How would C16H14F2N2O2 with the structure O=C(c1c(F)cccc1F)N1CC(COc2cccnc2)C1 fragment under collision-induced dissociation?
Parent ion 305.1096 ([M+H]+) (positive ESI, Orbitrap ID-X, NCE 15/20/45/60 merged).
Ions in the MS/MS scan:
(68.050;2.6) (C4H6N+)
(96.044;53.2) (C5H6NO+)
(133.053;4.2) (C8H7NO+)
(141.015;91.6) (C7H3F2O+)
(148.075;5.7) (C9H10NO+)
(305.110;100.0) (C16H15F2N2O2+)
